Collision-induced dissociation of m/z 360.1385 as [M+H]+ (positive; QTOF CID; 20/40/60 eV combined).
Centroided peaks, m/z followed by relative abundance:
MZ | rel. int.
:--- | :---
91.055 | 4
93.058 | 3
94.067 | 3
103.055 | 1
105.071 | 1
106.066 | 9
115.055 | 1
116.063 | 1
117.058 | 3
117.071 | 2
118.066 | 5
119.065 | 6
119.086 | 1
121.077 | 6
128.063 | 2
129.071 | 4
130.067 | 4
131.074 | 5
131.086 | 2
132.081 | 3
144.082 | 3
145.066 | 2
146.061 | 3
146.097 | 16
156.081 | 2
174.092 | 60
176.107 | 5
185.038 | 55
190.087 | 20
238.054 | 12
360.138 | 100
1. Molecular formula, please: C18H21N3O3S
2. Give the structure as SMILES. Cc1cc(N2CCCC2=O)ccc1S(=O)(=O)NCCc1ccccn1
